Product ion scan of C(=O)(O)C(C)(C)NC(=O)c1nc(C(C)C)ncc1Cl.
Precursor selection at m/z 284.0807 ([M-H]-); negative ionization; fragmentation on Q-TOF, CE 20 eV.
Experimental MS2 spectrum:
strong (>30%): 155.038 [C7H8ClN2-] 189.091 204.114 [C11H14N3O-] 284.081 [C12H15ClN3O3-]
medium (5-30%): 163.088 212.096 [C10H15ClN3-] 240.091 [C11H15ClN3O-]
weak (<5%): 121.077 [C7H9N2-] 135.093
Ion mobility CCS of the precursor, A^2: 236.2
